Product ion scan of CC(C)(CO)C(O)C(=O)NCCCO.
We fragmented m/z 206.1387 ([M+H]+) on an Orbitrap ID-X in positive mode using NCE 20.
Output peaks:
STRONG, >30%: 76.076 [C3H10NO+], 206.139 [C9H20NO4+]. MEDIUM, 5-30%: 188.128 [C9H18NO3+], 102.055 [C4H8NO2+], 170.118 [C9H16NO2+], 58.065 [C3H8N+], 74.024 [C2H4NO2+]. WEAK, <5%: 103.075 [C5H11O2+], 69.070 [C5H9+], 85.065 [C5H9O+], 95.049 [C6H7O+], 59.049 [C3H7O+].
